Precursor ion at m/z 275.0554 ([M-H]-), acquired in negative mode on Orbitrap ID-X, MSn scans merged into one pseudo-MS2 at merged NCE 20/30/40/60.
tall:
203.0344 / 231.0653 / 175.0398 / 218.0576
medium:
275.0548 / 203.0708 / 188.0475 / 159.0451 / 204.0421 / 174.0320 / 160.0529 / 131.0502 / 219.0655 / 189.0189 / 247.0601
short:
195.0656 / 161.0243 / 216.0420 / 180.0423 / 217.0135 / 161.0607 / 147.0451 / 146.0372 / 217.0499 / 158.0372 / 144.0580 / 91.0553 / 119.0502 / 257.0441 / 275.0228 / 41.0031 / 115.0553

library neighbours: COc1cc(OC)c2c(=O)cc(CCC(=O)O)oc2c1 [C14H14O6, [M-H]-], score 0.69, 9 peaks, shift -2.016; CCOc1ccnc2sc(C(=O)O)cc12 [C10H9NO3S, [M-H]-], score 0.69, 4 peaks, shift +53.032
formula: C14H12O6
precursor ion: C14H11O6-
fragments: 231.0653 C13H11O4-, 218.0576 C12H10O4-, 203.0708 C12H11O3-, 203.0344 C11H7O4-, 175.0398 C10H7O3-
